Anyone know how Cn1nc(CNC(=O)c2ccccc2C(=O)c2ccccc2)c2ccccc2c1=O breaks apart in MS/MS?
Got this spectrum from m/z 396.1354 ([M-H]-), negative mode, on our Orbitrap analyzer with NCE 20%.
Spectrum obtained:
strong (>30%): 209.0599 [C14H9O2-] 396.1353 [C24H18N3O3-]
medium (5-30%): 159.0556 [C9H7N2O-] 246.0371 318.0873 [C18H12N3O3-] 369.1237 378.1240 [C24H16N3O2-]
